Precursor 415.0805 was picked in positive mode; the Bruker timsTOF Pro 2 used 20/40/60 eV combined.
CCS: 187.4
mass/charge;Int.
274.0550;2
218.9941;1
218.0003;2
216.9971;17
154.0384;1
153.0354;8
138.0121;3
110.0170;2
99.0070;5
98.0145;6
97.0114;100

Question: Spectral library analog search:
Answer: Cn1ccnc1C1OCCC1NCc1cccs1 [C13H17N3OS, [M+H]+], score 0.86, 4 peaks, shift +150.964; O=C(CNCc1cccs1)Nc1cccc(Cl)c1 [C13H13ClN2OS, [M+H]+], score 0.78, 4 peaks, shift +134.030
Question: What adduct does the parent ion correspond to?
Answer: [M+H]+
Question: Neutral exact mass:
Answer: 414.0719
Question: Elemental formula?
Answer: C17H19FN2O5S2
Question: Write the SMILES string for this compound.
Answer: CCN(CC(=O)NCc1cccs1)S(=O)(=O)c1cccc(F)c1C(=O)OC
